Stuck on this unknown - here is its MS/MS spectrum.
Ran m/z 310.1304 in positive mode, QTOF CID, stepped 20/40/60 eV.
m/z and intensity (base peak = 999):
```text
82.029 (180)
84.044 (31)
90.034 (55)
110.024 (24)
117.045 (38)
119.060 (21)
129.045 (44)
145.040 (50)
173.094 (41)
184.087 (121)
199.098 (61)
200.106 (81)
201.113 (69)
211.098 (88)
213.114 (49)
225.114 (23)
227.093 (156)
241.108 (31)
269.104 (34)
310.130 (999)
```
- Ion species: [M+H]+
- neutral_monoisotopic_mass: 309.1226
- Proposed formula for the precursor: C16H16N5O2+
- Major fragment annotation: 227.093 C12H11N4O+; 184.087 C11H10N3+; 82.029 C4H4NO+
- Can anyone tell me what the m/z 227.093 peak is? C12H11N4O+
- What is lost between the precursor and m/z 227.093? C4H5NO
- Anyone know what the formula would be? C16H15N5O2
- Ring/double-bond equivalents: 12
- Which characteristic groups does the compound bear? amide, benzene ring
- 2D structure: Cc1cc(C(=O)Nc2cccc(-c3nc(C4CC4)n[nH]3)c2)on1
